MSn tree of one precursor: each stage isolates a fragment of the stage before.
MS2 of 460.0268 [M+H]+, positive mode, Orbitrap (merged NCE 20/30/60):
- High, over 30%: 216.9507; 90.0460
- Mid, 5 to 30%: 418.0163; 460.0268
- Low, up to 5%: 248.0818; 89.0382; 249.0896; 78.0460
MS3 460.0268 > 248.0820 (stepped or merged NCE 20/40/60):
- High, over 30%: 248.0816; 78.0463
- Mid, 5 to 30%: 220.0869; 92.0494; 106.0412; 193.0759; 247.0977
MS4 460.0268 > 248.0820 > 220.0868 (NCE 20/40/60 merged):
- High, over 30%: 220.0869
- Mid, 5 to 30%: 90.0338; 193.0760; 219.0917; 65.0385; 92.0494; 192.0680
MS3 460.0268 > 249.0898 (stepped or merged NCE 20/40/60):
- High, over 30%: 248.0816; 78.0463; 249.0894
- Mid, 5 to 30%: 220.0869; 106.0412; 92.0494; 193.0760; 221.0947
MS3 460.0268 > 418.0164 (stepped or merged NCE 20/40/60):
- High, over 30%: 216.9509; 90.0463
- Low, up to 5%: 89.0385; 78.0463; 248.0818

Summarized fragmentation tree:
C18H15IN5O2+ -(C2H2O)-> C16H13IN5O+
1. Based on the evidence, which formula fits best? C18H14IN5O2
2. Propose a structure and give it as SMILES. c1(-c2nc3ccccc3n2Cc2cccc(I)c2)nonc1NC(C)=O
